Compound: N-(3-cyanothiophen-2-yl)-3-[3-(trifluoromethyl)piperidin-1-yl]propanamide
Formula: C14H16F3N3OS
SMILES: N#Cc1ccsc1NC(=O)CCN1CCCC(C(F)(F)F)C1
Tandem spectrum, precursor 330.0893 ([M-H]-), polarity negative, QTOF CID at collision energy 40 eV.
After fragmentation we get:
idx	m/z	Intensity %
1	81.9758	3
2	89.0147	17
3	95.9913	11
4	121.9946	100
5	123.0020	31
6	148.9816	4
7	206.0395	8
8	310.0828	6
9	330.0899	86
